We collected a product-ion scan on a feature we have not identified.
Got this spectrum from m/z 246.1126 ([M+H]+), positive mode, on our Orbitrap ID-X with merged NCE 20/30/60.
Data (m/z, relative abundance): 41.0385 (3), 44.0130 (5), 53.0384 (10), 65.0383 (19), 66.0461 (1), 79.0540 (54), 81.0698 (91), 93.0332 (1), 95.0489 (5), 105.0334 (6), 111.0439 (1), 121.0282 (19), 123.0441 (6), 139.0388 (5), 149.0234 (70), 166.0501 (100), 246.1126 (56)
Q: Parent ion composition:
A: C14H16NO3+
Q: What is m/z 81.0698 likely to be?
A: C6H9+
Q: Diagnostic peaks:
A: 105.0334 = benzoyl
Q: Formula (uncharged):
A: C14H15NO3
Q: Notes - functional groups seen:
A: carboxylic acid; amide; benzene ring
Q: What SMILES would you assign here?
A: O=C(O)c1cccc(C(=O)NC2CC=CCC2)c1
